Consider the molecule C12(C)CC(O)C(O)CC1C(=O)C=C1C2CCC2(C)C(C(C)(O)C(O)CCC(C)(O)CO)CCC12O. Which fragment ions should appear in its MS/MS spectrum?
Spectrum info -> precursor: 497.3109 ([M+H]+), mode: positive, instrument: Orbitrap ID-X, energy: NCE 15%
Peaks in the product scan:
443.280;1.00 C27H39O5+
461.291;0.97 C27H41O6+
371.222;0.36 C23H31O4+
425.269;0.25 C27H37O4+
195.139;0.16 C12H19O2+
497.312;0.14 C27H45O8+
385.238;0.14 C24H33O4+
303.196;0.14 C19H27O3+
407.261;0.13
347.222;0.13 C21H31O4+
